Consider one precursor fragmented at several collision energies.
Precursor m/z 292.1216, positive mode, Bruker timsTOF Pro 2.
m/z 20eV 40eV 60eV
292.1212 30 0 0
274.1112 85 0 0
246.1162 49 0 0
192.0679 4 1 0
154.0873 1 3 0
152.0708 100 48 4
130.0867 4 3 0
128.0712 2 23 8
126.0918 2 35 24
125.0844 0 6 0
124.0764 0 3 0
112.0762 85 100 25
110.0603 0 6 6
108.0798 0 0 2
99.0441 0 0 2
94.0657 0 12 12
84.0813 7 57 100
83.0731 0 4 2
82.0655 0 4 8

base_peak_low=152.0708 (C8H10NO2+); base_peak_high=84.0813 (C5H10N+)
Adduct: [M+H]+
Fragments: 274.1112 C12H20NO4S+, 246.1162 C11H20NO3S+, 152.0708 C8H10NO2+, 128.0712 C6H10NO2+, 126.0918 C7H12NO+, 112.0762 C6H10NO+, 94.0657 C6H8N+, 84.0813 C5H10N+
Formula: C12H21NO5S
Smiles: CC(C)CS(=O)(=O)CC(=O)N1CCCC(C(=O)O)C1
